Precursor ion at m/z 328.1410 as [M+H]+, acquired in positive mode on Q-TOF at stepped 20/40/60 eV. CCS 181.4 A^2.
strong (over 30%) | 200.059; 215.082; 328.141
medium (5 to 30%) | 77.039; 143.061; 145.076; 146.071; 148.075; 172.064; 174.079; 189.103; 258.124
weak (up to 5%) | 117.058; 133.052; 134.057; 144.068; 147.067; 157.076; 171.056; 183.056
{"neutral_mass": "327.1331", "precursor_ion": "C16H18N5O3+", "fragments": "215.082 C12H11N2O2+, 200.059 C9H6N5O+, 189.103 C11H13N2O+, 174.079 C8H8N5+, 172.064 C8H6N5+", "diagnostic_ions": "77.039 = phenyl", "formula": "C16H17N5O3", "smiles": "COc1ccccc1-n1ncc(C(=O)NC(C)c2ncon2)c1C", "name": "1-(2-methoxyphenyl)-5-methyl-N-[1-(1,2,4-oxadiazol-3-yl)ethyl]-1H-pyrazole-4-carboxamide"}
